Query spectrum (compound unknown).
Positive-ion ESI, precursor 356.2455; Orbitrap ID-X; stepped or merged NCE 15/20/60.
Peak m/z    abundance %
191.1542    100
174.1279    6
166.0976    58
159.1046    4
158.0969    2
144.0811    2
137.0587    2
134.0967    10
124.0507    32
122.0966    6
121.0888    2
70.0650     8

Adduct [M+H]+ -> M = 356.2455 - 1.0073 = 355.2382 Da
Formula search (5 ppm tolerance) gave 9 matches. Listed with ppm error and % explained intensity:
C17H30FN5O2 -0.4 ppm, 98%
C18H34N3O2P -1.8 ppm, 98%
C19H34ClN3O -2.3 ppm, 94%
C20H29N5O +2.9 ppm, 100%
C20H29N5O explains the most fragment signal, so it is taken as the formula (+2.9 ppm, 9 rings plus double bonds).
Peak-by-peak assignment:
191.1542 C12H19N2+, loss of C8H11N3O
174.1279 C12H16N+, loss of C8H14N4O
166.0976 C8H12N3O+, loss of C12H18N2
134.0967 C9H12N+, loss of C11H18N4O
124.0507 C5H6N3O+, loss of C15H24N2
122.0966 C8H12N+, loss of C12H18N4O
70.0650 C4H8N+, loss of C16H22N4O
Portions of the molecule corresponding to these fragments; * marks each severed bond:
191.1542 *N1Cc2ccccc2N(C)CC1CC
174.1279 *Cc1ccccc1N(C)CC(*)CC
166.0976 *C(=O)Nc1cc(CCC)nn1C
134.0967 *Cc1ccccc1N(C)C*
Spectrum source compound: Cn1nc(CCC)cc1NC(=O)N1Cc2ccccc2N(C)CC1CC, C20H29N5O.
